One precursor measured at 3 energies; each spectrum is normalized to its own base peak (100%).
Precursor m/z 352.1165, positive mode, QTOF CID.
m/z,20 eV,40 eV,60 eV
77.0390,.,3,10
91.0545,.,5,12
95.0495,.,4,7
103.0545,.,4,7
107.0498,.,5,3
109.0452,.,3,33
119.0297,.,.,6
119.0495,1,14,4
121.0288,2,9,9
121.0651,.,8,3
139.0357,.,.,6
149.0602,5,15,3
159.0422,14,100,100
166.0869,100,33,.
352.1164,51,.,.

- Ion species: [M+H]+
- MS2 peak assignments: 159.0422 C8H6F3+; 149.0602 C9H9O2+; 119.0495 C8H7O+; 109.0452 C7H6F+; 91.0545 C7H7+
- Which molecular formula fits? C18H16F3NO3
- Top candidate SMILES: O=C(Cc1cccc(C(F)(F)F)c1)NCC1COc2ccccc2O1
